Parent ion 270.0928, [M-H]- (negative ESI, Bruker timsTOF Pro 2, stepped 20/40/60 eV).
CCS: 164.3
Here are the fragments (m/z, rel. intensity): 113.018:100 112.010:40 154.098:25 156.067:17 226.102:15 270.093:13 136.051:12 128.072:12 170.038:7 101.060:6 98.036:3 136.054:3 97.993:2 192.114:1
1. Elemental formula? C11H17N3O3S
2. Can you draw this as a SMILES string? CCCC(NCC(=O)Nc1nc(C)cs1)C(=O)O
